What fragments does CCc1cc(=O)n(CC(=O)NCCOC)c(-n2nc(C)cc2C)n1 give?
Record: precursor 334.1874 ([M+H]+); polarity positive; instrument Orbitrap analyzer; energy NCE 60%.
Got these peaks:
DOMINANT, above 30% of base peak	97.0758 109.0758 219.1245 123.0551 165.1142 45.0334 56.0493
INTERMEDIATE, 5-30%	231.1246 137.0827 139.0984 74.0598
